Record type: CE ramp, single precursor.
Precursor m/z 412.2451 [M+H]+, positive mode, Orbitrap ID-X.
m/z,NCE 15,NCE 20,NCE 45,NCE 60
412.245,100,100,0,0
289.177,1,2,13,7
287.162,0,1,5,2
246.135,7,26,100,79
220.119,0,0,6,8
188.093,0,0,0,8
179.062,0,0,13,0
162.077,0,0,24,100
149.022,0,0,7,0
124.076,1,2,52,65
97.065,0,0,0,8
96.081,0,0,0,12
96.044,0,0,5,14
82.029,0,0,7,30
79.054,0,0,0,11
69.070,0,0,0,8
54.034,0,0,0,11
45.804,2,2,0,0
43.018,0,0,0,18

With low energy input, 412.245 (C21H30N7O2+) is the prominent product ion; with high energy input, 162.077 (C7H8N5+) is.
FRAGMENTS: 289.177 C14H21N6O+, 246.135 C12H16N5O+, 162.077 C7H8N5+, 124.076 C7H10NO+, 96.081 C6H10N+, 96.044 C5H6NO+, 82.029 C4H4NO+, 54.034 C3H4N+
FORMULA: C21H29N7O2
SMILES: CC(C)c1ocnc1CN1CCN(c2ncnc3c2ncn3CC2CCCO2)CC1
